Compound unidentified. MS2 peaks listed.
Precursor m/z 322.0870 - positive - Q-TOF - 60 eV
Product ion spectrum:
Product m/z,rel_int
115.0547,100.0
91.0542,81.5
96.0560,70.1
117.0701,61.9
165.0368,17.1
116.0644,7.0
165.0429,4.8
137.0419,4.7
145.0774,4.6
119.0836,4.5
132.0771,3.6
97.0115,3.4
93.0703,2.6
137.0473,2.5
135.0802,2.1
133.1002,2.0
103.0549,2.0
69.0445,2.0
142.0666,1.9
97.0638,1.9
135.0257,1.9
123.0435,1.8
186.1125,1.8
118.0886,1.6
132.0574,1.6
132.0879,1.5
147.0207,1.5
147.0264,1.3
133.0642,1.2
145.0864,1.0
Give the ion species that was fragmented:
[M+H]+
Proposed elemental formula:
C14H15N3O4S
Which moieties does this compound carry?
carboxylic acid, aniline nitrogen, sulfonamide, benzene ring, pyrazole
Structure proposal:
Cn1ncc(NS(=O)(=O)c2ccc3c(c2)CCC3)c1C(=O)O
